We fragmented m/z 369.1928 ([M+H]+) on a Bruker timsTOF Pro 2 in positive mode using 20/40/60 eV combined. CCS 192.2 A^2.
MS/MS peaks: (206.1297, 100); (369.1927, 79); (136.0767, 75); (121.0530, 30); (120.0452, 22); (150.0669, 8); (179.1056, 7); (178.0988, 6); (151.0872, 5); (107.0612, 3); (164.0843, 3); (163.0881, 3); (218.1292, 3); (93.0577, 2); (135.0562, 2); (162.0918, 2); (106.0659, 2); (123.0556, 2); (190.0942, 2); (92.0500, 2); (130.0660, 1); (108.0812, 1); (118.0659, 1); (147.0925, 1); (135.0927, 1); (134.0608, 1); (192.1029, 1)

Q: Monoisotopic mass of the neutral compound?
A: 368.1848
Q: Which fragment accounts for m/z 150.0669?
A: C7H8N3O+
Q: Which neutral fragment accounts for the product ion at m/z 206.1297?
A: C9H9NO2
Q: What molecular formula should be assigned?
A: C20H24N4O3
Q: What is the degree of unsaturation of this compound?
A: 11
Q: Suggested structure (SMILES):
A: CCn1cnc2c(c1=O)CCN(C1CCN(c3ccccc3OC)C1=O)C2
